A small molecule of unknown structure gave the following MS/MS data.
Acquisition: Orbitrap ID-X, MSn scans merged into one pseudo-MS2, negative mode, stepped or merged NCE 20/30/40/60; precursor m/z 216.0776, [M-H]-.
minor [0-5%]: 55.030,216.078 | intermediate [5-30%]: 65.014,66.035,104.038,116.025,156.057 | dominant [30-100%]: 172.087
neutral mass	217.0851
precursor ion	C11H10N3O2-
fragments	172.087 C10H10N3-, 156.057 C9H6N3-, 116.025 C6H2N3-
neutral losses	CO2 (carbon dioxide) to 172.087
formula	C11H11N3O2
rdbe	8
groups	carboxylic acid, pyridine, pyrazole
smiles	Cn1ncc2c(C(=O)O)cc(C3CC3)nc21
name	6-cyclopropyl-1-methyl-1H-pyrazolo[3,4-b]pyridine-4-carboxylic acid
